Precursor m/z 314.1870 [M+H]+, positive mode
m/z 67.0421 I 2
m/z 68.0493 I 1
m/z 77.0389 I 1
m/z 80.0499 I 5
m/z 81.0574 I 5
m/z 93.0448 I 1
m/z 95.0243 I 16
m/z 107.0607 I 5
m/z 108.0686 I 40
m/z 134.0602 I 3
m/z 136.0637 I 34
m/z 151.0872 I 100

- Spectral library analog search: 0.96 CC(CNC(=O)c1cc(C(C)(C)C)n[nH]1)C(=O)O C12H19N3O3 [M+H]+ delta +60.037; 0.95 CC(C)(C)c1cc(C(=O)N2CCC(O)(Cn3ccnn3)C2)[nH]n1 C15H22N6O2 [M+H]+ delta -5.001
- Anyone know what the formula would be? C18H23N3O2
- Groups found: amide; benzene ring; pyrazole
- What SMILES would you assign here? Cc1ccc2c(c1)OC(C)CN2C(=O)c1cc(C(C)(C)C)n[nH]1
- Which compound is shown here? 4-(3-tert-butyl-1H-pyrazole-5-carbonyl)-2,7-dimethyl-3,4-dihydro-2H-1,4-benzoxazine
- MS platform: Bruker timsTOF Pro 2
- Which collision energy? 60 eV
- CCS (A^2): 176.1
